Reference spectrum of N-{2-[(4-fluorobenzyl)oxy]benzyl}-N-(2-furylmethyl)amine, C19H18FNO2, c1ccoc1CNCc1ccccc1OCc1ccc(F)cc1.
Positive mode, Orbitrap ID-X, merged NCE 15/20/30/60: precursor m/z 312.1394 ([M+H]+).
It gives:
S >30%: 109.045 [C7H6F+]	215.087 [C14H12FO+]
M 5-30%: 81.033 [C5H5O+]
W <5%: 53.038 [C4H5+]
